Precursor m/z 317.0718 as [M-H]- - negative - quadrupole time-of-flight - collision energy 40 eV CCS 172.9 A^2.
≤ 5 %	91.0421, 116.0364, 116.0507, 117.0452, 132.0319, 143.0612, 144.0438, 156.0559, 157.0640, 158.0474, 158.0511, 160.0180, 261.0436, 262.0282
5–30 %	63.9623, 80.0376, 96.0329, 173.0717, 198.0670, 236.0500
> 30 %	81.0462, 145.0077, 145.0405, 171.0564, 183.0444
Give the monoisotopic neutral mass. 318.0787. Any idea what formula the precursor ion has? C14H13N4O3S-. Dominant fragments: 171.0564 C10H7N2O-; 145.0077 C4H5N2O2S-; 81.0462 C4H5N2-. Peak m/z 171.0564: C10H7N2O-. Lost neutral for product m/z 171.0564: C4H6N2O2S. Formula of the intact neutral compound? C14H14N4O3S. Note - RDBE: 10. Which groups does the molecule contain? amide, aniline nitrogen, sulfonamide, benzene ring, imidazole, alkyne. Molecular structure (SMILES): C#CCNC(=O)c1ccccc1NS(=O)(=O)c1cn(C)cn1. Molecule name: 2-(1-methyl-1H-imidazole-4-sulfonamido)-N-(prop-2-yn-1-yl)benzamide.
